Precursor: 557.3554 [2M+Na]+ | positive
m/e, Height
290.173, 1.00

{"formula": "C15H25NO3", "precursor_ion": "C30H50N2NaO6+", "fragments": "290.173 C15H25NNaO3+", "rdbe": "4", "instrument": "Bruker timsTOF Pro 2", "collision_energy": "stepped 20/40/60 eV", "ccs": "234.1"}
